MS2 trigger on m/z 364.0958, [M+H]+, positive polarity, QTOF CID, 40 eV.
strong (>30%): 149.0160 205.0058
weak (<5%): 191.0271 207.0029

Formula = C18H18ClNO5
Fragments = 205.0058 C11H6ClO2+, 149.0160 C9H6Cl+
Smiles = O=C(O)CN(C(=O)c1ccc(-c2ccccc2Cl)o1)C1CCOCC1
